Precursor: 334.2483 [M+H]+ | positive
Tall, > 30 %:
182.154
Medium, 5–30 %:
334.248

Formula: C19H31N3O2
Precursor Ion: C19H32N3O2+
Fragments: 182.154 C11H20NO+
Smiles: n1nc(OCC2CCN(CC3CCOC3)CC2)ccc1C(C)(C)C
Instrument: Orbitrap ID-X
Collision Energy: 20% (normalized)
